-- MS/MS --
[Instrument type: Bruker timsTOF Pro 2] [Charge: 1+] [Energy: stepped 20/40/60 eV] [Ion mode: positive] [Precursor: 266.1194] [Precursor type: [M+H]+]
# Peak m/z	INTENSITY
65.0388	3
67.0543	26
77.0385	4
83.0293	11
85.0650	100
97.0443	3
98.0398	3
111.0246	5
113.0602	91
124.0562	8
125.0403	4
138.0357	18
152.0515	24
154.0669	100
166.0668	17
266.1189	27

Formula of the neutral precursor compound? C14H16FNO3
Top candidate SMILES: O=C(C1CCCOC1)N1CCOc2cccc(F)c21
